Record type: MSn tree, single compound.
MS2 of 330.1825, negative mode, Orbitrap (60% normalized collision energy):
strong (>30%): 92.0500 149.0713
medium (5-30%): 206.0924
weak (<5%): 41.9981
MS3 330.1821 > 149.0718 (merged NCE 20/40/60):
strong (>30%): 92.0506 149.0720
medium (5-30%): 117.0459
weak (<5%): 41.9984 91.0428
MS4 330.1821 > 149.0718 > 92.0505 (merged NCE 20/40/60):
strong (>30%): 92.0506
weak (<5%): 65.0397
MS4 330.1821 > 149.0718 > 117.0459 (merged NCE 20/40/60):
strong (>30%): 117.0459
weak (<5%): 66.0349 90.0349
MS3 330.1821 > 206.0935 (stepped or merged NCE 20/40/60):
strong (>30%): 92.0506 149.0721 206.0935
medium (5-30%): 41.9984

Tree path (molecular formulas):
C18H24N3O3- -(C10H15NO2)-> C8H9N2O- -(C2H3NO)-> C6H6N-
C18H24N3O3- -(C10H15NO2)-> C8H9N2O- -(CH4O)-> C7H5N2-
C18H24N3O3- -(C8H12O)-> C10H12N3O2-
1. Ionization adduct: [M-H]-
2. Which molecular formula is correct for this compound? C18H25N3O3
3. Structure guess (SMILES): CNC(=O)c1ccc(NC(=O)CNC(=O)CCC2CCCC2)cc1
